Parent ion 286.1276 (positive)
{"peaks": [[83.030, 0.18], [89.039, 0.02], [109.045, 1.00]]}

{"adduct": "[M+H]+", "formula": "C14H20FNO2S", "precursor_ion": "C14H21FNO2S+", "smiles": "CC(Cc1ccccc1F)NCC1CCCS1(=O)=O", "instrument": "Bruker timsTOF Pro 2", "collision_energy": "60 eV", "ccs": "161.9"}
